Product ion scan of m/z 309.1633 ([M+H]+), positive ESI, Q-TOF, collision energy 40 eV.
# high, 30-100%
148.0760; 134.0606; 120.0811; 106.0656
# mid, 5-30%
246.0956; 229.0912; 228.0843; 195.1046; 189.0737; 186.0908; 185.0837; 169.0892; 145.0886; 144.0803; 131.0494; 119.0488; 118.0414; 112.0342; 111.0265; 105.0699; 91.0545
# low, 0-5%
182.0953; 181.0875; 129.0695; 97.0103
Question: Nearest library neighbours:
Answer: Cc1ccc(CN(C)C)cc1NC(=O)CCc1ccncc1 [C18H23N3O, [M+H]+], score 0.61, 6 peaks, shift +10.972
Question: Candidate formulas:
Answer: C16H24N2O2S (+0.6 ppm), C9H21FN8OS (+5.6 ppm), C13H26Cl2N4 (+8.3 ppm); 27 CHNOPSFCl formulas within 10 ppm
Question: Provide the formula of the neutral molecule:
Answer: C16H24N2O2S
Question: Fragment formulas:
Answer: 228.0843 C14H14NS+; 148.0760 C9H10NO+; 134.0606 C8H8NO+; 120.0811 C8H10N+; 112.0342 C6H8S+; 106.0656 C7H8N+; 105.0699 C8H9+; 91.0545 C7H7+
Question: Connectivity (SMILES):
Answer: CN(C)Cc1ccc(C(=O)NCC2(O)CCSCC2)cc1
